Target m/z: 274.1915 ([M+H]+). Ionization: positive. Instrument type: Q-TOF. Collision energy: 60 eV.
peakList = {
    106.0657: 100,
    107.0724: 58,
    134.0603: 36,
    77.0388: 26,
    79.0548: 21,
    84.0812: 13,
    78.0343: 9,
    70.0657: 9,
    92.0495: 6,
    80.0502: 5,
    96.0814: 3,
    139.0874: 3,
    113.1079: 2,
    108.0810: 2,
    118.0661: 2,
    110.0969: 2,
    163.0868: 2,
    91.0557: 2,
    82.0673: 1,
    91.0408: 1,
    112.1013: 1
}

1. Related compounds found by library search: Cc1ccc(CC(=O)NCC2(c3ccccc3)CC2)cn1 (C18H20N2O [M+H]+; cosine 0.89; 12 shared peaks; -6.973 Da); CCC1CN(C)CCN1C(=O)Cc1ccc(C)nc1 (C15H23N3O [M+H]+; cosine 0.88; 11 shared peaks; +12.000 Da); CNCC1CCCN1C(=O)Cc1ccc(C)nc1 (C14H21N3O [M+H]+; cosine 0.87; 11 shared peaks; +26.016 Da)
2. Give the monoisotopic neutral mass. 273.1841
3. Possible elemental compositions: C16H23N3O (+0.4 ppm), C13H24FN3O2 (-3.8 ppm), C14H28NO2P (-5.6 ppm), C15H28ClNO (-6.3 ppm); 6 CHNOPSFCl formulas within 10 ppm
4. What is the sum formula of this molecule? C16H23N3O
5. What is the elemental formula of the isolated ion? C16H24N3O+
6. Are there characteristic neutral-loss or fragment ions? 70.0657 = pyrrolinium (proline/pyrrolidine immonium)
7. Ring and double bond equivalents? 7
8. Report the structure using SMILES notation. Cc1ccncc1CC(=O)N1CCC(N2CCCC2)C1
9. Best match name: 1-{[1,3'-bipyrrolidin]-1'-yl}-2-(4-methylpyridin-3-yl)ethan-1-one
